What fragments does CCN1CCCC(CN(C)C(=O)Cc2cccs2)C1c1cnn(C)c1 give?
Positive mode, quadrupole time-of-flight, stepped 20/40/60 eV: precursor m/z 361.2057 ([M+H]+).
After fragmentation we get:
DOMINANT (> 30 %): 361.206 [C19H29N4OS+]; 206.166 [C12H20N3+]; 95.061 [C5H7N2+]; 135.092 [C8H11N2+]
INTERMEDIATE (5–30 %): 124.112 [C8H14N+]; 192.150 [C11H18N3+]; 149.108 [C9H13N2+]; 288.153 [C16H22N3S+]
Ion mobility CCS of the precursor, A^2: 181.0
